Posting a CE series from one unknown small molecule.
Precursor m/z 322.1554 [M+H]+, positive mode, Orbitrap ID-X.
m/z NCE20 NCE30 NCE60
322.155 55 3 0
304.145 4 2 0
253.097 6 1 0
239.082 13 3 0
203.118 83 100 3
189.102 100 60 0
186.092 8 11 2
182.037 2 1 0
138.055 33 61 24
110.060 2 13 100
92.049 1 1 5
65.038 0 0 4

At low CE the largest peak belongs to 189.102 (C11H13N2O+); by high CE, 110.060 (C6H8NO+) is largest.
Which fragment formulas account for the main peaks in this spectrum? 203.118 C12H15N2O+, 189.102 C11H13N2O+, 186.092 C12H12NO+, 110.060 C6H8NO+. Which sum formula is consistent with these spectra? C19H19N3O2. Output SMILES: O=C(c1ccc(C)cn1)N1CCCCC1c1nc2ccccc2o1.
